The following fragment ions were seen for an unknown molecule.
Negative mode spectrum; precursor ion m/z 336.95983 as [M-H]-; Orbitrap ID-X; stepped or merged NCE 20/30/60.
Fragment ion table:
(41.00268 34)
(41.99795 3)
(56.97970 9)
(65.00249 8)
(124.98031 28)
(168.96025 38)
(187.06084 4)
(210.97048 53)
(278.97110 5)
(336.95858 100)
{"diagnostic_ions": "41.99795 = cyanate", "formula": "C14H8Cl2N2O2S", "smiles": "O=C(Nc1nccs1)c1ccc(-c2ccc(Cl)cc2Cl)o1"}
